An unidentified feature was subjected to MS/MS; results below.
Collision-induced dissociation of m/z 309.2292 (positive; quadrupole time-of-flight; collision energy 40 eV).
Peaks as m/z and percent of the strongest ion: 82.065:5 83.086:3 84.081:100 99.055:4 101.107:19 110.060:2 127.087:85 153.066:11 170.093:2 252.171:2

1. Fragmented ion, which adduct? [M+H]+
2. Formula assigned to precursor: C16H29N4O2+
3. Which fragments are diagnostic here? 84.081 = tetrahydropyridinium (piperidine type)
4. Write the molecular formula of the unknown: C16H28N4O2
5. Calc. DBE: 5
6. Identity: N-cyclohexyl-4-{[(prop-2-en-1-yl)carbamoyl]amino}piperidine-1-carboxamide
7. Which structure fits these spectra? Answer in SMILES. C=CCNC(=O)NC1CCN(C(=O)NC2CCCCC2)CC1
